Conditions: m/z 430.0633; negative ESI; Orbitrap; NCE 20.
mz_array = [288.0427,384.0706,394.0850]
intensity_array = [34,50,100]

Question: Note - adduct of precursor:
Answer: [M+Cl]-
Question: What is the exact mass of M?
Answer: 395.0940
Question: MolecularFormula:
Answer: C20H17N3O4S
Question: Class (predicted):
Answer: Benzodiazines
Question: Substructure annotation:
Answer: imide, thioether, benzene ring, pyrimidine
Question: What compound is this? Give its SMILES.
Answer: Cn1c(COc2ccc(CC3SC(=O)NC3=O)cc2)nc2ccccc2c1=O
Question: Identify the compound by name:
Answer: Balaglitazone
